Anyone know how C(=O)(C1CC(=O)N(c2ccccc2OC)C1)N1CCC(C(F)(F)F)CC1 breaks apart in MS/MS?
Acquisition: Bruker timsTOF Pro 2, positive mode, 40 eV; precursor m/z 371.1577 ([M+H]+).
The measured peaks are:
strong (>30%): 121.052 136.076
medium (5-30%): 120.045 236.090
